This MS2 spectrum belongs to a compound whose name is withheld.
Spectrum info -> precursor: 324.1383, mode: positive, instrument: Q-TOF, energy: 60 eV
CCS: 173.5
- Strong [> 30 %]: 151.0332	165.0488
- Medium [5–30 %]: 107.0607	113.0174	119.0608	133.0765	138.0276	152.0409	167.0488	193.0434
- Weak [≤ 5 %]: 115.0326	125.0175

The [M+H]+ assignment implies a neutral mass of 324.1383 - 1.0073 = 323.1310 Da.
Of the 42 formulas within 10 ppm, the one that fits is C15H21N3O3S (+2.0 ppm, RDBE 7).
Formulas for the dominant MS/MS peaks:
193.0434 C9H9N2OS+, loss of C6H13NO2
165.0488 C8H9N2S+, loss of C7H13NO3
152.0409 C7H8N2S+, loss of C8H14NO3
151.0332 C7H7N2S+, loss of C8H15NO3
125.0175 C5H5N2S+, loss of C10H17NO3
Possible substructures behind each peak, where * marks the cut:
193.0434 *C(=O)CCc1csc2nc(C)cn12
165.0488 *CCc1csc2nc(C)cn12
152.0409 *Cc1csc2nc(C)cn12
151.0332 *Cc1csc2nc(C)cn12
With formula C15H21N3O3S, the structure that explains the spectrum is CCC(C)(NC(=O)CCc1csc2nc(C)cn12)C(=O)OC.
